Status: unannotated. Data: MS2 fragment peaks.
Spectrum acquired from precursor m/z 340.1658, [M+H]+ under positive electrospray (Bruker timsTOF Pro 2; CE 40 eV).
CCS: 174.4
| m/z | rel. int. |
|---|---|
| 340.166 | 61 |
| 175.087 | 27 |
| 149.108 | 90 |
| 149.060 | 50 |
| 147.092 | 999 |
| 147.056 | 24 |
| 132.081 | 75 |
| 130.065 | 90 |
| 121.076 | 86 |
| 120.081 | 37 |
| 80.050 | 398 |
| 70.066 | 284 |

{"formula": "C19H21N3O3", "groups": "urea; benzene ring; pyridine; pyrrolidine", "smiles": "O=C(NCCc1ccc2c(c1)OCO2)N1CCCC1c1ccncc1"}
